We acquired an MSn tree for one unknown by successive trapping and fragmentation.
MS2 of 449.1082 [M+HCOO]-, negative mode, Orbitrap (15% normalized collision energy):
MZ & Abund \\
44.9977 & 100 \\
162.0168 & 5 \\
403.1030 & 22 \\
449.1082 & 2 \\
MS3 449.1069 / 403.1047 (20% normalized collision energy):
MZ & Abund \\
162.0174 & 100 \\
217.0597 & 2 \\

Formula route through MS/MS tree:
C20H16F3N4O5-, minus CH2O2 gives C19H14F3N4O3-
Q: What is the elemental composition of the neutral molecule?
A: C19H15F3N4O3
Q: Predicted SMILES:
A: O=C(Cn1cnc2ccccc2c1=O)N1CC(Oc2ccnc(C(F)(F)F)c2)C1
